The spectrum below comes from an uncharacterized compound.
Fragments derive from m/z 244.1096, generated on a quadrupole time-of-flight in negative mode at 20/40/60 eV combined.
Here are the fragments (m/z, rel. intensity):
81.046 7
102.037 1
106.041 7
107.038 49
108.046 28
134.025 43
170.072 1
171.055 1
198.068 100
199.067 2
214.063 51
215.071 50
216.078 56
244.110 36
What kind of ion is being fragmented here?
[M-H]-
Exact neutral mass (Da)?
245.1164
Identify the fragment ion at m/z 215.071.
C11H9N3O2-
Predicted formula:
C13H15N3O2
What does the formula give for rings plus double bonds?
8
Which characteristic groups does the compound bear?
amide, benzene ring, pyrazole
Which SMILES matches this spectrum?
CCOc1ccccc1NC(=O)c1cc(C)n[nH]1
